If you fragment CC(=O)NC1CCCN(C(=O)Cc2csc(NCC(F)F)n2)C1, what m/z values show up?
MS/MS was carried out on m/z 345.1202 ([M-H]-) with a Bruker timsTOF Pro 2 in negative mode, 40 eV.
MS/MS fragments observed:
strong (>30%): 137.9891 [C5H2N2OS-] 162.9976 [C7H3N2OS-]
medium (5-30%): 141.1037 [C7H13N2O-] 203.0072
weak (<5%): 135.9861 [C6H2NOS-] 183.0015 183.0078 269.1337
Ion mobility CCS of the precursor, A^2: 182.5
